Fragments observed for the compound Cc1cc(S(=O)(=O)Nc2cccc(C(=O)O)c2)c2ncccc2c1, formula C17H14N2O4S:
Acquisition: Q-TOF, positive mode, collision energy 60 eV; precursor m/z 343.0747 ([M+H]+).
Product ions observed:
MZ	Abund [%]	assignment
89.039	6	C7H5+
91.042	4	C6H5N+
92.050	18	C6H6N+
109.053	4	C6H7NO+
115.055	67
116.051	29
120.045	25	C7H6NO+
130.066	3	C9H8N+
137.048	26	C7H7NO2+
140.051	4	C10H6N+
141.058	69
142.066	100	C10H8N+
232.099	4
233.106	2
